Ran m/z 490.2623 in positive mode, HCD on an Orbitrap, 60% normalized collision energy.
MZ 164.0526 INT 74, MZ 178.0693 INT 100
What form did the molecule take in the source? [M+H-H2O]+. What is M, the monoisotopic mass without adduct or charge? 507.2655. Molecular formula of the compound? C27H41NO6S. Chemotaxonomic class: Epothilones and analogues. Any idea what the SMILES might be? C(=C(C)C1CC2OC2(C)CCCC(C)C(O)C(C)C(=O)C(C)(C)C(O)CC(=O)O1)c1csc(C)n1. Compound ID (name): Epothilone B. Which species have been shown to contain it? Sorangium cellulosum, Myxococcus xanthus.
